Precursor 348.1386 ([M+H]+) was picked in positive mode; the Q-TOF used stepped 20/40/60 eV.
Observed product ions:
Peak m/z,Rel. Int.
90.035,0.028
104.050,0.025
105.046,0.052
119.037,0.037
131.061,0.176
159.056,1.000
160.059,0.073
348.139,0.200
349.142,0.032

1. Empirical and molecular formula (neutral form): C17H21N3O3S
2. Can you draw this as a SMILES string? Cc1nc(C(=O)N2CCCS(=O)(=O)CC2C2CC2)c2ccccn12
